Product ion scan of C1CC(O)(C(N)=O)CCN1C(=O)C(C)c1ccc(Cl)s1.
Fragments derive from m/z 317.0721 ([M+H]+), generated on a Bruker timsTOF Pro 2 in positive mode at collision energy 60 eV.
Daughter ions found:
m/e;intensity;ion
65.0386;68;C5H5+
66.0464;35;C5H6+
78.9405;49;
82.0646;29;C5H8N+
84.0030;48;C4H4S+
98.0601;101;C5H8NO+
100.0758;79;C5H10NO+
101.0152;46;
109.0109;660;C6H5S+
110.0185;1000;C6H6S+
110.0606;29;C6H8NO+
112.0075;35;
144.9875;551;C6H6ClS+
